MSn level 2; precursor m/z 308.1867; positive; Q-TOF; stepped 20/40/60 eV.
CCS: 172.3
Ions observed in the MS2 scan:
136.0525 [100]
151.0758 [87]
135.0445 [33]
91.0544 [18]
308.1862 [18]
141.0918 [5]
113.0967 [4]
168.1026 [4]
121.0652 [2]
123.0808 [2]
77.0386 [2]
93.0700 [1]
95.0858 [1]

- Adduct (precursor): [M+H]+
- Monoisotopic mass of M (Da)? 307.1784
- Ion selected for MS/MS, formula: C17H26NO4+
- Annotate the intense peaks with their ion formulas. 151.0758 C9H11O2+; 136.0525 C8H8O2+; 135.0445 C8H7O2+
- Which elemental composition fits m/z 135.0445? C8H7O2+
- Loss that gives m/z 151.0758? C8H15NO2
- Which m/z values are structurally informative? 91.0544 = benzyl/tropylium
- What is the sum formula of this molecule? C17H25NO4
- Count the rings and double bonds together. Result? 6
- Functional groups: amide; methoxy; benzene ring
- Molecular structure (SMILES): CCC1OCCCC1C(=O)NCc1cccc(OC)c1OC
